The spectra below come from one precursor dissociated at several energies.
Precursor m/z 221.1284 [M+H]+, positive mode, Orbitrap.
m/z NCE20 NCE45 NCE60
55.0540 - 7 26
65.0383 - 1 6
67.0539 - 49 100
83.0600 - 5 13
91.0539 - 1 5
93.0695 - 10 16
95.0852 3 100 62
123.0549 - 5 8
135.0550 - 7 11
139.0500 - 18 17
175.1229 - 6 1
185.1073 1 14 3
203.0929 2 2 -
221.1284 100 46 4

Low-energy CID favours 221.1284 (C12H17N2O2+), whereas high-energy CID favours 67.0539 (C5H7+).
{"fragments": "185.1073 C12H13N2+; 139.0500 C6H7N2O2+; 135.0550 C7H7N2O+; 95.0852 C7H11+; 93.0695 C7H9+; 83.0600 C4H7N2+; 67.0539 C5H7+; 55.0540 C4H7+", "formula": "C12H16N2O2", "smiles": "Cn1cc(C(=O)O)c(C2CC3CCC2C3)n1"}
